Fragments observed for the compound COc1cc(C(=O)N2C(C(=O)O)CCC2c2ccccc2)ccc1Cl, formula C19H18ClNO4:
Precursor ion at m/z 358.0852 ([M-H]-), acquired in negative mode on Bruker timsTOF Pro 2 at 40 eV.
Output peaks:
298.0632[100]
141.0115[97]
210.0321[68]
183.0215[63]
286.0630[40]
256.0161[20]
194.0012[20]
270.0330[15]
125.9884[14]
235.0629[9]
144.0454[9]
172.0776[7]
Ion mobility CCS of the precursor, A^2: 183.7
